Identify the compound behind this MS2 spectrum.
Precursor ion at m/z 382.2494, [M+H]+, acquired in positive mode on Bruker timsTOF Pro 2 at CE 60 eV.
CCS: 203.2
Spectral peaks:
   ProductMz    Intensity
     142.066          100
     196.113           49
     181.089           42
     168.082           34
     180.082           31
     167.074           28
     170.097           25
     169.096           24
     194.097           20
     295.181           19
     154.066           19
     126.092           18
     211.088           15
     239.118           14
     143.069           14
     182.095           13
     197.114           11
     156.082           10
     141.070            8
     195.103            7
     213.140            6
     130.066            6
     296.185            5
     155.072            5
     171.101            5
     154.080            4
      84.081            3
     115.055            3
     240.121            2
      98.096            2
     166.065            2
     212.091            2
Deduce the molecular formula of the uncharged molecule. C23H31N3O2
What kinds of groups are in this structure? amide; tertiary amine; benzene ring; pyridine; piperidine; morpholine
Common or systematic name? 1-[4-(isoquinolin-5-yl)piperidin-1-yl]-5-(morpholin-4-yl)pentan-1-one
Structure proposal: c12cccc(C3CCN(C(=O)CCCCN4CCOCC4)CC3)c1ccnc2
